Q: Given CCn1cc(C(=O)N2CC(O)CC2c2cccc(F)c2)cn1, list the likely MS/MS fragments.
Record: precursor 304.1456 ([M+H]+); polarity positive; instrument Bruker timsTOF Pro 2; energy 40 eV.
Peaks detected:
#m/z (Th)	abundance	label
68.014	4
82.065	4
95.024	68	C4H3N2O+
95.034	16
109.077	4
123.056	100	C6H7N2O+
124.052	4
136.087	3	C7H10N3+
149.042	3
Collision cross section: 169.3
